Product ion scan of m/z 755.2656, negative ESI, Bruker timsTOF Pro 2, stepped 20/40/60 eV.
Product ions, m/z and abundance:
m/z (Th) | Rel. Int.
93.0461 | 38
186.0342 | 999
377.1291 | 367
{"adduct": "[2M-H]-", "formula": "C17H22N4O4S", "fragments": "377.1291 C17H21N4O4S-, 186.0342 C6H8N3O2S-, 93.0461 C5H5N2-", "rdbe": "9", "groups": "alcohol, sulfonamide, urea, benzene ring, pyridine", "smiles": "CNS(=O)(=O)c1ccc(NC(=O)NC(CCCO)c2ccccc2)nc1"}
